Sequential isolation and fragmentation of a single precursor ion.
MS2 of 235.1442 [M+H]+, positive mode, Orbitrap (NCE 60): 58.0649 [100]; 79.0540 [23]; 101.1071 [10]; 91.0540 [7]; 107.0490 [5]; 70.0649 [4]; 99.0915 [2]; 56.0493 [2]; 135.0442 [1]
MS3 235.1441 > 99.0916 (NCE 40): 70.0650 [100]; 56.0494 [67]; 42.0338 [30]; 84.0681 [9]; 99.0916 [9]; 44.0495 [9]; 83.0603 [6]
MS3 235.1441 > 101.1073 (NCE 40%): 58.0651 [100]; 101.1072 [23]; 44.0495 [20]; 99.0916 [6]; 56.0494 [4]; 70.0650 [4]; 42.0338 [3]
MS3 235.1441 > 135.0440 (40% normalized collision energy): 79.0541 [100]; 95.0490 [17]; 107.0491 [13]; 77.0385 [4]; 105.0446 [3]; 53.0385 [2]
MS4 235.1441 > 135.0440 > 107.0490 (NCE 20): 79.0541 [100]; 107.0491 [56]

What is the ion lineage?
C13H19N2O2+ -(C8H8O2)-> C5H11N2+
C13H19N2O2+ -(C8H6O2)-> C5H13N2+
C13H19N2O2+ -(C5H12N2)-> C8H7O2+ -(CO)-> C7H7O+
What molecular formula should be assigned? C13H18N2O2. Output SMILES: OC(=O)C(c1ccccc1)N1CCN(C)CC1.
